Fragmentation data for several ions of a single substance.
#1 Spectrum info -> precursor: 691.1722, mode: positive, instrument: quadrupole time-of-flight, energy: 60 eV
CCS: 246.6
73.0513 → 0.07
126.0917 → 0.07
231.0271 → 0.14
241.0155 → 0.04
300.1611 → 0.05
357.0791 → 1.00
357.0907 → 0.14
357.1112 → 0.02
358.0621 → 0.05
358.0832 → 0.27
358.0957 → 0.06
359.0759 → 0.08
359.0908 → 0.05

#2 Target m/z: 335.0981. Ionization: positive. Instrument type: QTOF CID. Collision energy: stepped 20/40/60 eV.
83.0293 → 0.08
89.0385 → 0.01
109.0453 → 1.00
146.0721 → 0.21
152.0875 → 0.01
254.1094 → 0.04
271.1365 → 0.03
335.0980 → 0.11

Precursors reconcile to 334.0915 from 691.1722 as [2M+Na]+, 334.0908 from 335.0981 as [M+H]+.
formula	C15H15FN4O2S
fragments	from the [2M+Na]+ precursor, 357.0791 C15H15FN4NaO2S+
name	N-{2-[(3-cyanopyridin-2-yl)amino]ethyl}-1-(2-fluorophenyl)methanesulfonamide
smiles	N#Cc1cccnc1NCCNS(=O)(=O)Cc1ccccc1F
